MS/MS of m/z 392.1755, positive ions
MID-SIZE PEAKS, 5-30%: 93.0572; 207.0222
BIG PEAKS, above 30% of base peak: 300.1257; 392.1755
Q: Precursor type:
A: [M+H]+
Q: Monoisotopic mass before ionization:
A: 391.1685
Q: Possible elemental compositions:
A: C26H21N3O (-0.6 ppm), C16H27F2N5S2 (+1.6 ppm), C17H27ClFN3O4 (+2.1 ppm), C17H29NO7S (+4.5 ppm); 51 CHNOPSFCl formulas within 5 ppm
Q: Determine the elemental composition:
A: C26H21N3O
Q: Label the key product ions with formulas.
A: 300.1257 C20H16N2O+; 93.0572 C6H7N+
Q: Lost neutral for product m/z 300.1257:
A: C6H6N
Q: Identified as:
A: Linopirdine
Q: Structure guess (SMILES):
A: O=C1N(c2ccccc2)c2ccccc2C1(Cc1ccncc1)Cc1ccncc1
Q: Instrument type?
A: Orbitrap ID-X
Q: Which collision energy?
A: 20% (normalized)
